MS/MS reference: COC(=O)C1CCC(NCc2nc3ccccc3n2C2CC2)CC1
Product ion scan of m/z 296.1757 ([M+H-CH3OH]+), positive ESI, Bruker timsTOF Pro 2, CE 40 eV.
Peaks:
81.069  2 (C6H9+), 110.097  7 (C7H12N+), 129.045  3 (C8H5N2+), 130.066  5, 132.068  2 (C8H8N2+), 138.091  25 (C8H12NO+), 143.061  5 (C9H7N2+), 156.068  17 (C10H8N2+), 169.076  13 (C11H9N2+), 170.085  6 (C11H10N2+), 171.092  100 (C11H11N2+), 296.177  14 (C18H22N3O+)
Ion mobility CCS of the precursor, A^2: 169.4
